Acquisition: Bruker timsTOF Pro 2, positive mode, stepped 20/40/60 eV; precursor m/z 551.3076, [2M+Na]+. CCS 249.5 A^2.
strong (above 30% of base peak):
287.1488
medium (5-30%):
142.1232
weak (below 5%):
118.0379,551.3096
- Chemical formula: C13H20N4O2
- Major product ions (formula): 287.1488 C13H20N4NaO2+, 142.1232 C8H16NO+
- Resolved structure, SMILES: CCC1CN(C(C)C(=O)Nc2ncccn2)CCO1
